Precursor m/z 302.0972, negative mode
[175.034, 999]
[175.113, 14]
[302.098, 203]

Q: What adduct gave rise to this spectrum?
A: [M-H]-
Q: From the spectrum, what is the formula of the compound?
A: C15H17N3O2S
Q: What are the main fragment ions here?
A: 175.034 C9H7N2S-
Q: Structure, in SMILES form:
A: O=C(Nc1cc(-c2ccccc2)ns1)NC1CCCOC1
Q: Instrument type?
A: Bruker timsTOF Pro 2
Q: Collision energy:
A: stepped 20/40/60 eV
Q: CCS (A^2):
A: 178.4
